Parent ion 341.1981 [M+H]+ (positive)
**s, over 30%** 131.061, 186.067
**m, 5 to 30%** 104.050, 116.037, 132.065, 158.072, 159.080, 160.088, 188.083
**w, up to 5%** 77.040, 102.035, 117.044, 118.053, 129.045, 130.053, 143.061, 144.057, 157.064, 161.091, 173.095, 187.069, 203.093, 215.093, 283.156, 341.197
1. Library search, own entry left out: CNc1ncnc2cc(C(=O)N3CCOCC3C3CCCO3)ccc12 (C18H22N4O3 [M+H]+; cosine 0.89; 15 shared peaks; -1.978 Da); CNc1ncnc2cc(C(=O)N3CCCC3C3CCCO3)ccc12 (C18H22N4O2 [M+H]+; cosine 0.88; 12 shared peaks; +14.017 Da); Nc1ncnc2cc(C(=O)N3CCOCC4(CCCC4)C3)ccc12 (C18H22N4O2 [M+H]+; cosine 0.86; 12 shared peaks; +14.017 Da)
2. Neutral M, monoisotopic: 340.1899
3. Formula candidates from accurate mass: C10H26FN8O2P (+2.3 ppm), C19H24N4O2 (+2.6 ppm), C18H29ClN2O2 (-2.7 ppm), C16H28N4O2S (-7.3 ppm); 37 CHNOPSFCl formulas within 10 ppm
4. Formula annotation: C19H24N4O2
5. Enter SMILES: CNc1ncnc2cc(C(=O)N3CCCC4(CCCOC4)C3)ccc12
6. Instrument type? Bruker timsTOF Pro 2
7. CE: 60 eV
8. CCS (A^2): 182.3
